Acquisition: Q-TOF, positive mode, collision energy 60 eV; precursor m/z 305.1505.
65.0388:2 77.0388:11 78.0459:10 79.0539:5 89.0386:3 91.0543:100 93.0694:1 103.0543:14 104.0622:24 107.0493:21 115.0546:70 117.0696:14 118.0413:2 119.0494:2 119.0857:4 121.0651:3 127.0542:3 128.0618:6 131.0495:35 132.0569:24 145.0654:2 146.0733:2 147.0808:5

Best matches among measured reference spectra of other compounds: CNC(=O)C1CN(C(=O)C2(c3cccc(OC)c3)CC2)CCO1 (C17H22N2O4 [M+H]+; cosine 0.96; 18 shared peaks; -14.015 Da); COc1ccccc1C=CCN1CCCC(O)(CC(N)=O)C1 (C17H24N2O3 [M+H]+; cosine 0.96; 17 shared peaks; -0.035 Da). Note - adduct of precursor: [M+H]+. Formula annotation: C16H20N2O4. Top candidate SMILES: COc1cccc(C2(C(=O)N3CCC(O)(C(N)=O)C3)CC2)c1.
